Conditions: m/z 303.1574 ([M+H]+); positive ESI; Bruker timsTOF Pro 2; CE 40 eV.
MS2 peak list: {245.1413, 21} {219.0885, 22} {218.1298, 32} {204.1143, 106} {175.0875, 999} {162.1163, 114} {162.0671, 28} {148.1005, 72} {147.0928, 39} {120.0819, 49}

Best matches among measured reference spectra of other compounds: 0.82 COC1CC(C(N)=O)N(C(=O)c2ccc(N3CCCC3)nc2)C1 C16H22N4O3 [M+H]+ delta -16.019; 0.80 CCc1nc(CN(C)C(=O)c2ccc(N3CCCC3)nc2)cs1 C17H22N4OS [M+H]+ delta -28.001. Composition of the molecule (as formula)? C14H18N6O2. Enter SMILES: Nc1noc(CCNC(=O)c2ccc(N3CCCC3)nc2)n1.
